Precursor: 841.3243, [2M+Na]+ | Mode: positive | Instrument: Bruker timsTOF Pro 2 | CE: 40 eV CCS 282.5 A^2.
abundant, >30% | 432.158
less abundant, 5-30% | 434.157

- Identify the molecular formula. C19H27N3O5S
- Parent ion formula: C38H54N6NaO10S2+
